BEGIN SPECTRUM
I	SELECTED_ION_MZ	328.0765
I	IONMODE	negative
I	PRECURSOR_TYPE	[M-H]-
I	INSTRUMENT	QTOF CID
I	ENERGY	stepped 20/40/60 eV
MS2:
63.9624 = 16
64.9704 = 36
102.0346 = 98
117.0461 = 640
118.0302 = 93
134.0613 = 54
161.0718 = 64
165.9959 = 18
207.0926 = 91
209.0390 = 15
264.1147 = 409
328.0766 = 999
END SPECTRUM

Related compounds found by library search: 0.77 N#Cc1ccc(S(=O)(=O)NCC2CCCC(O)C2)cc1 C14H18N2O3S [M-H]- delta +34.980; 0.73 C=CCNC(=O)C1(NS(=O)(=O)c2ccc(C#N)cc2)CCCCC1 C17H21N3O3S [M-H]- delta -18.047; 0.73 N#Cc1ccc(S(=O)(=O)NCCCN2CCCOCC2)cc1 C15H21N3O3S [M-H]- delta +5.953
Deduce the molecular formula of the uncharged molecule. C16H15N3O3S
Annotated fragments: 118.0302 C7H4NO-, 117.0461 C7H5N2-, 102.0346 C7H4N-
Best-matching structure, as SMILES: CNC(=O)c1cccc(CNS(=O)(=O)c2ccc(C#N)cc2)c1
